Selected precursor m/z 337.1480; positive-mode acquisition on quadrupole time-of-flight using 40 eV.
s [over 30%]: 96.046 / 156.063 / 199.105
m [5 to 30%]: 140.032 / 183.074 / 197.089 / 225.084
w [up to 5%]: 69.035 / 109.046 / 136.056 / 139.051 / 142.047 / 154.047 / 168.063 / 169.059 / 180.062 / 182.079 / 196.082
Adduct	[M+H]+
Formula	C16H18F2N4O2
Groups	aniline nitrogen, urea, benzene ring, piperazine, aryl fluoride
Smiles	Cc1ocnc1CNC(=O)N1CCN(c2cc(F)ccc2F)CC1
